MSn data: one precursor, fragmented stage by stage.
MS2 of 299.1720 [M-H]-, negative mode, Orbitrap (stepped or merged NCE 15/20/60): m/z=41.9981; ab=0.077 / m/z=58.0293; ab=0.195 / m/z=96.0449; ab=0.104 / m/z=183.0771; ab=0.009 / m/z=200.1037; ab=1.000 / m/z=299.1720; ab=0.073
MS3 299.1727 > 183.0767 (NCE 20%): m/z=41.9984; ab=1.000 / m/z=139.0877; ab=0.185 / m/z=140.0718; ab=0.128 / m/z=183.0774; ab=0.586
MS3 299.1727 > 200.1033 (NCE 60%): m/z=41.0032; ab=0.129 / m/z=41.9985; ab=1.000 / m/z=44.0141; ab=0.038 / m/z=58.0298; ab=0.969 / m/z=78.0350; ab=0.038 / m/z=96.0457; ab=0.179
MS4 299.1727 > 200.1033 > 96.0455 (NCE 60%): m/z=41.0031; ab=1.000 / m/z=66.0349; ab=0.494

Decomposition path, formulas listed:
C13H23N4O4- -(C5H12N2O)-> C8H11N2O3-
C13H23N4O4- -(C5H9NO)-> C8H14N3O3- -(C3H8N2O2)-> C5H6NO-
Candidate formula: C13H24N4O4. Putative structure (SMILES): CCCCNC(=O)NC(=O)CN1CCCC(O)(C(N)=O)C1. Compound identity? 1-{2-[(butylcarbamoyl)amino]-2-oxoethyl}-3-hydroxypiperidine-3-carboxamide.
